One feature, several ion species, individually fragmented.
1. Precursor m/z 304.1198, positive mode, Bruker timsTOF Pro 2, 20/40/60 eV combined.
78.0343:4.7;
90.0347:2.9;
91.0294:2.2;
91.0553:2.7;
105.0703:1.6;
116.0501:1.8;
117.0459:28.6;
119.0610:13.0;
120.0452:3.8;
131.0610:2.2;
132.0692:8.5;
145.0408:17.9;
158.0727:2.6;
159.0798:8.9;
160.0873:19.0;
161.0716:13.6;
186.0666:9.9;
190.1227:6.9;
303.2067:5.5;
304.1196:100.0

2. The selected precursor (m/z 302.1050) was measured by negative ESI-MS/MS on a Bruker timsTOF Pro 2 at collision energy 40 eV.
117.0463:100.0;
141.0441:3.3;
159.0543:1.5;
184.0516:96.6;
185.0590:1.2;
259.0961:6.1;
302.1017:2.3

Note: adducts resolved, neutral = 303.1125 from 304.1198 as [M+H]+; 303.1123 from 302.1050 as [M-H]-.
FORMULA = C17H13N5O
FRAGMENTS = from the [M+H]+ precursor, 186.0666 C10H8N3O+, 160.0873 C9H10N3+, 145.0408 C8H5N2O+, 119.0610 C7H7N2+, 117.0459 C7H5N2+
SMILES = O=C(Nc1ccc(-c2ncc[nH]2)cc1)c1ccc2nccn2c1
